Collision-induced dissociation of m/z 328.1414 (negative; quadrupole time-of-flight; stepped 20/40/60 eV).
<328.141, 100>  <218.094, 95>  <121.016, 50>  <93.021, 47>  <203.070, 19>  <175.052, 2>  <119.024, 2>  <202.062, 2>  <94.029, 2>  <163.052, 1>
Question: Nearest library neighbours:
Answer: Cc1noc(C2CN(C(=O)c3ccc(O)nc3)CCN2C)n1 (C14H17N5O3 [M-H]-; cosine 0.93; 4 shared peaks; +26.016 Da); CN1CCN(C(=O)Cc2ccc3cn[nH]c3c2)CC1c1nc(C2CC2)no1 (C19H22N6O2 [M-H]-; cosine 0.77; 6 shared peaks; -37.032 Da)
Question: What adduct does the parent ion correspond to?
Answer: [M-H]-
Question: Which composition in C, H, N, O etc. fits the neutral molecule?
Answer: C16H19N5O3
Question: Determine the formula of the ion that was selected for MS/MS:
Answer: C16H18N5O3-
Question: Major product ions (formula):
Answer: 218.094 C11H12N3O2-
Question: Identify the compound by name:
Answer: 5-[3-(3-cyclopropyl-1,2,4-oxadiazol-5-yl)-4-methylpiperazine-1-carbonyl]pyridin-2-ol
Question: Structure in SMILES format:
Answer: CN1CCN(C(=O)c2ccc(O)nc2)CC1c1nc(C2CC2)no1
